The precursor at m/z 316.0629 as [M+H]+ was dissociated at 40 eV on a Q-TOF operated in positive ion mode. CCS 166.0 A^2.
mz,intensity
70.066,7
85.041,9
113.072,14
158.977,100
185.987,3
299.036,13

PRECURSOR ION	C13H16Cl2N3O2+
NEUTRAL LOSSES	H3N (ammonia) to 299.036
FORMULA	C13H15Cl2N3O2
GROUPS	amide, urea, benzene ring, pyrrolidine, aryl chloride
SMILES	NC(=O)N1CCC(NC(=O)Cc2cccc(Cl)c2Cl)C1
NAME	3-[2-(2,3-dichlorophenyl)acetamido]pyrrolidine-1-carboxamide
